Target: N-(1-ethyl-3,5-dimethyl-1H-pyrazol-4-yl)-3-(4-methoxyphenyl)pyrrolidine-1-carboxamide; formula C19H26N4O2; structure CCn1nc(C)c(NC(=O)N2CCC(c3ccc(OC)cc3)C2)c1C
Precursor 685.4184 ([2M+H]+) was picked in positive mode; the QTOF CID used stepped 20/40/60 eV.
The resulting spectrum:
# Peak m/z;height;label
166.0980;8;C8H12N3O+
186.0673;7;C10H8N3O+
343.2136;100;C19H27N4O2+
